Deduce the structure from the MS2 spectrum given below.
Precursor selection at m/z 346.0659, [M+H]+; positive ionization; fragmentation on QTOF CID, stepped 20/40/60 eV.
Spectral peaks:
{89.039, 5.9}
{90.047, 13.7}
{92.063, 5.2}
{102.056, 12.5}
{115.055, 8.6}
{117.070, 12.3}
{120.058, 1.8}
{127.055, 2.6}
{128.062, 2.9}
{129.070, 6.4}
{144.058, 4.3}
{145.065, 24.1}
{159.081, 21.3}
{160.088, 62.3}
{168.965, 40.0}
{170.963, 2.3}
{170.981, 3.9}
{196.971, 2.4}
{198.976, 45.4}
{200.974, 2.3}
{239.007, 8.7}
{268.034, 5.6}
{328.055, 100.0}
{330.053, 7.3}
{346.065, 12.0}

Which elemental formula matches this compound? C14H20BrNO4
Detected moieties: amide, alcohol, methoxy, benzene ring, aryl bromide
Molecular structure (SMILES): COCC(=O)NCC(CO)Cc1cc(Br)ccc1OC
